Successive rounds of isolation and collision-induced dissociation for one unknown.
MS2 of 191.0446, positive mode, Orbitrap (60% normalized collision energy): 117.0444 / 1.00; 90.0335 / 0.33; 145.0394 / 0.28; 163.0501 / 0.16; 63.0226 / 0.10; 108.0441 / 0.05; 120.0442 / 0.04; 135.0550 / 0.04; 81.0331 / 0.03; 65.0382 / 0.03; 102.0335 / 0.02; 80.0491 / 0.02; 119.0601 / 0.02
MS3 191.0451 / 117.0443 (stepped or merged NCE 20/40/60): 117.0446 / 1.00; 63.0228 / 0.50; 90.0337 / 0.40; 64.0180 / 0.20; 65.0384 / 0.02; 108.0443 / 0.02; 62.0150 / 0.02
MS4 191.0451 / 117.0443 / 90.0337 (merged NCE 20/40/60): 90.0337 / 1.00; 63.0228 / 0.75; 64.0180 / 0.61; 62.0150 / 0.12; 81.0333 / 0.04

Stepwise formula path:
C9H7N2O3+, minus C2H2O3 gives C7H5N2+, minus CHN gives C6H4N+
1. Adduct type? [M+H]+
2. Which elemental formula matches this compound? C9H6N2O3
3. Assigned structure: O=C(O)c1ccc2c(=O)[nH]ccc2n1
